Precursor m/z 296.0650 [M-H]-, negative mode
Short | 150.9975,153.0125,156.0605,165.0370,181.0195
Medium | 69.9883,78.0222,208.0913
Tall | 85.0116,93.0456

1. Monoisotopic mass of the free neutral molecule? 297.0718
2. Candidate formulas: C11H15N5OS2 (+1.6 ppm), C11H18ClFNO3P (+8.7 ppm), C5H15ClF3N7S (-9.3 ppm); 45 CHNOPSFCl formulas within 10 ppm
3. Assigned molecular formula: C11H15N5OS2
4. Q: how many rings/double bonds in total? 7
5. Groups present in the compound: amide
6. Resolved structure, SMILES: CCc1nnsc1C(=O)Nc1nnc(CC(C)C)s1
7. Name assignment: 4-ethyl-N-[5-(2-methylpropyl)-1,3,4-thiadiazol-2-yl]-1,2,3-thiadiazole-5-carboxamide
8. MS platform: Bruker timsTOF Pro 2
9. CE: 40 eV
10. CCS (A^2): 171.3
